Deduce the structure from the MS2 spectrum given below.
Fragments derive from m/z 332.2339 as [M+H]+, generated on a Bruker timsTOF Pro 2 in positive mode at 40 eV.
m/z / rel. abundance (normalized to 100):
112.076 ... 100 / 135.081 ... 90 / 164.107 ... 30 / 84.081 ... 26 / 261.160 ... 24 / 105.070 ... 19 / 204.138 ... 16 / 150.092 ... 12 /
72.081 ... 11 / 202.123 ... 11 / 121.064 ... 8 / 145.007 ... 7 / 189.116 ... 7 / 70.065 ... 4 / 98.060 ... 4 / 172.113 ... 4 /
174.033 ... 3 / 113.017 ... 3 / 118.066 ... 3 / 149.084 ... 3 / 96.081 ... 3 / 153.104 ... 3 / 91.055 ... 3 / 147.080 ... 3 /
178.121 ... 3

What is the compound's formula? C19H29N3O2
Q: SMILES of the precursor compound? COc1ccccc1C(CNC1CCC(=O)N(C)C1)N1CCCC1
